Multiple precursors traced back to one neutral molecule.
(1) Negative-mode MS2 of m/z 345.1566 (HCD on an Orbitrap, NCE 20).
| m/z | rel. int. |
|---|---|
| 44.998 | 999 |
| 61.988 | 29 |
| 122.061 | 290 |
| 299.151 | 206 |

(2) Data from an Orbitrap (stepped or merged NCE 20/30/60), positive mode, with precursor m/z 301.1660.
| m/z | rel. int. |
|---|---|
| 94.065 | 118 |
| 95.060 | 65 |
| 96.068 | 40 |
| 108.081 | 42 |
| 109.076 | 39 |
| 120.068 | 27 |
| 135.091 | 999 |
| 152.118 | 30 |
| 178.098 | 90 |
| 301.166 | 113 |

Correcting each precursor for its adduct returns 300.1584 from 345.1566 as [M+HCOO]-; 300.1587 from 301.1660 as [M+H]+.
1. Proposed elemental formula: C16H20N4O2
2. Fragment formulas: from the [M+HCOO]- precursor, 299.151 C16H19N4O2-, 122.061 C7H8NO-
3. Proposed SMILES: COc1cccc(NC(=O)NC2CCCc3nn(C)cc32)c1
